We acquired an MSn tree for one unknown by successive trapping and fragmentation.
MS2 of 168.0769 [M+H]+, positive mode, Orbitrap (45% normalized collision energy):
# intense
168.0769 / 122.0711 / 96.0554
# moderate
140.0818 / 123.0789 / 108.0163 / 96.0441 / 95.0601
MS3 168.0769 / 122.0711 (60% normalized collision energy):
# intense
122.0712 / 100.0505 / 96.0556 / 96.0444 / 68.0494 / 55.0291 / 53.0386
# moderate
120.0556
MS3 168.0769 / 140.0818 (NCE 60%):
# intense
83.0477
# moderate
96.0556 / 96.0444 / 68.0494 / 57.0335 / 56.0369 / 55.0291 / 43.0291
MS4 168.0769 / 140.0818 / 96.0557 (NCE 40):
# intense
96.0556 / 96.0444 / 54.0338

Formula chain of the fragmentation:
C7H10N3O2+, minus CH2O2 gives C6H8N3+
C7H10N3O2+, minus CO gives C6H10N3O+, minus C2H4O gives C4H6N3+
{"formula": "C7H9N3O2", "smiles": "O=C(O)C1CCCc2ncnn21"}
